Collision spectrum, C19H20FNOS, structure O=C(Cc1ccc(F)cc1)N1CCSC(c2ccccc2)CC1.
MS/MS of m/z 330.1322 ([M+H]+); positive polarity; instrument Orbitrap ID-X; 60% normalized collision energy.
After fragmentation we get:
High, > 30 %: 90.0370 109.0446 117.0697
Mid, 5–30 %: 61.0105 91.0540 115.0540
